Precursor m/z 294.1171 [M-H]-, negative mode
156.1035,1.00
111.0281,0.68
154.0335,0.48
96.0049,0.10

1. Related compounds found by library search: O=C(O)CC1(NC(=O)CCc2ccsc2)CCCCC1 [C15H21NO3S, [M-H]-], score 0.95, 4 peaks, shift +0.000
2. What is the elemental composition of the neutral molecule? C15H21NO3S
3. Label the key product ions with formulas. 156.1035 C8H14NO2-, 154.0335 C7H8NOS-, 111.0281 C6H7S-, 96.0049 C5H4S-
4. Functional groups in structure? carboxylic acid; amide; thiophene
5. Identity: 2-[3-(thiophen-3-yl)propanamido]cycloheptane-1-carboxylic acid
6. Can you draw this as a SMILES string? O=C(CCc1ccsc1)NC1CCCCCC1C(=O)O
7. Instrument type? Bruker timsTOF Pro 2
8. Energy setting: 40 eV
9. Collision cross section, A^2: 173.6
